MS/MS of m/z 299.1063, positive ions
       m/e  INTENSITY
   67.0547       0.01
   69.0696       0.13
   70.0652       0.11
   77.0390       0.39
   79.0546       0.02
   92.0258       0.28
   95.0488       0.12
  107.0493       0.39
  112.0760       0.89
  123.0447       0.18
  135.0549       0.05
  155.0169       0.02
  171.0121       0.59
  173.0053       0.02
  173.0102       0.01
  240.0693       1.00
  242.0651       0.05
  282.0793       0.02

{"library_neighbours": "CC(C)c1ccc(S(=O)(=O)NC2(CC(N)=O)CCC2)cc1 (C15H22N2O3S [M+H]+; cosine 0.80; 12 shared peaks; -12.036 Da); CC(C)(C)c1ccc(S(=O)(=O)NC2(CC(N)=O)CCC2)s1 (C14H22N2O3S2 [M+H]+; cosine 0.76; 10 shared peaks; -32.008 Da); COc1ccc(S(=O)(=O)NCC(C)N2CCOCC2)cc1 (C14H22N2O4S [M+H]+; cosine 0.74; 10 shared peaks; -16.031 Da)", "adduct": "[M+H]+", "formula": "C13H18N2O4S", "diagnostic_ions": "77.0390 = phenyl", "smiles": "COc1ccc(S(=O)(=O)NC2(CC(N)=O)CCC2)cc1", "instrument": "Bruker timsTOF Pro 2", "collision_energy": "20/40/60 eV combined", "ccs": "164.7"}
